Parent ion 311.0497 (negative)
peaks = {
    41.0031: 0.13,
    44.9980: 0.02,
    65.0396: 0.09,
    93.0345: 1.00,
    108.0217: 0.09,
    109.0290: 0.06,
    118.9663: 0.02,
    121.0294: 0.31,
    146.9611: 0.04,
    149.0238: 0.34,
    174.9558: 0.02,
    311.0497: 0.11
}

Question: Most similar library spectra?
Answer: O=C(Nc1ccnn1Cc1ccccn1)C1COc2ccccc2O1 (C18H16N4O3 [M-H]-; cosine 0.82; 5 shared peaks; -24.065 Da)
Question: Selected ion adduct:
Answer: [M-H]-
Question: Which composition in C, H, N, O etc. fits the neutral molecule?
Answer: C16H12N2O3S
Question: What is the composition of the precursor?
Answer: C16H11N2O3S-
Question: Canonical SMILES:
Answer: O=C(Nc1ccc2ncsc2c1)C1COc2ccccc2O1
Question: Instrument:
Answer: Orbitrap ID-X, MSn scans merged into one pseudo-MS2
Question: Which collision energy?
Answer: merged NCE 20/30/40/60
